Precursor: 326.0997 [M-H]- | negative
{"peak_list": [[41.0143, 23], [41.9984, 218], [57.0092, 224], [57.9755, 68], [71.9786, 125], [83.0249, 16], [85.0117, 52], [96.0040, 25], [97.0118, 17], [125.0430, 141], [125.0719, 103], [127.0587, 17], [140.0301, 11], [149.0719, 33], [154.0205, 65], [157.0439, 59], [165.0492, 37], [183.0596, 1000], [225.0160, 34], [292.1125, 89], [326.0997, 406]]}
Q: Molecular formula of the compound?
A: C14H21N3O2S2
Q: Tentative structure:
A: CCc1c(C(=O)NNC(=S)NCC2CCCO2)csc1C
Q: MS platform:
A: Orbitrap ID-X, MSn scans merged into one pseudo-MS2
Q: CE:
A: NCE 20/30/40/60 merged
